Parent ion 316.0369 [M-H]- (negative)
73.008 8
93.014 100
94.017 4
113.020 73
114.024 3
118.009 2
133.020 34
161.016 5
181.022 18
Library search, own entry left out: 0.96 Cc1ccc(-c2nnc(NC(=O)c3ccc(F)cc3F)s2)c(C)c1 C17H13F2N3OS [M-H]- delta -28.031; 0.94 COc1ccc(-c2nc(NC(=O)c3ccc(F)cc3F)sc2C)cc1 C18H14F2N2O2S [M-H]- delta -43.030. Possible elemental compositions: C8H16ClN3O6S (-2.1 ppm), C15H9F2N3OS (+2.3 ppm), C15H12NO5P (-3.6 ppm), C7H8ClF4N7O (+8.4 ppm); 72 CHNOPSFCl formulas within 10 ppm. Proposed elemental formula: C15H9F2N3OS. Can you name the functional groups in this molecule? amide; benzene ring; aryl fluoride. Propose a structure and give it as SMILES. O=C(Nc1nc(-c2ccccc2)ns1)c1ccc(F)cc1F. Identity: 2,4-difluoro-N-(3-phenyl-1,2,4-thiadiazol-5-yl)benzamide. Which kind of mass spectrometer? Bruker timsTOF Pro 2. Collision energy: 60 eV. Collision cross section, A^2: 169.3.
